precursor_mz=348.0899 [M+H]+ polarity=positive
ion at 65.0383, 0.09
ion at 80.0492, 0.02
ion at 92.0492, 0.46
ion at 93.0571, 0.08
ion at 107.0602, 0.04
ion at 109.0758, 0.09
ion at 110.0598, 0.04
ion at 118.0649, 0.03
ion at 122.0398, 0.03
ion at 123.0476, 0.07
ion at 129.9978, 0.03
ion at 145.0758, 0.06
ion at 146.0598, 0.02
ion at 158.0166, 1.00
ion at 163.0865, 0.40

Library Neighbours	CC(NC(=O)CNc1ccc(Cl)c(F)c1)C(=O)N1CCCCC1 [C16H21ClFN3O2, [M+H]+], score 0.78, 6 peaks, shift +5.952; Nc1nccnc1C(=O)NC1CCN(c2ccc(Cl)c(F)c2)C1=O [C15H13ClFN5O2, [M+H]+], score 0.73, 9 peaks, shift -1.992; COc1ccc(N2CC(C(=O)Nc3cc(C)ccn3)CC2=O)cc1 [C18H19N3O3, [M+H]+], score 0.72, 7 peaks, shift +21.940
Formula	C17H15ClFN3O2
Precursor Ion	C17H16ClFN3O2+
Fragments	163.0865 C9H11N2O+, 158.0166 C7H6ClFN+, 92.0492 C6H6N+
Smiles	O=C(NCc1cccnc1)C1CC(=O)N(c2ccc(Cl)c(F)c2)C1
Name	EiM08-09420
Instrument	Orbitrap ID-X
Collision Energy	NCE 60
